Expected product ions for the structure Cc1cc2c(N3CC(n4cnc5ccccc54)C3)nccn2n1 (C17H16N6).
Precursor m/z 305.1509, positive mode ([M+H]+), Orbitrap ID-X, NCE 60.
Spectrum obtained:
Intermediate [5 to 30%]: 80.0494 92.0494 105.0447 132.0556 [C7H6N3+] 133.0635 [C7H7N3+] 145.0760 [C9H9N2+] 157.0762 [C10H9N2+] 160.0869 [C9H10N3+] 170.0713 [C10H8N3+] 172.0744 [C9H8N4+] 187.0979 [C10H11N4+]. Dominant [over 30%]: 119.0603 [C7H7N2+] 120.0556 [C6H6N3+] 146.0712 [C8H8N3+] 150.0662 161.0822 [C8H9N4+].
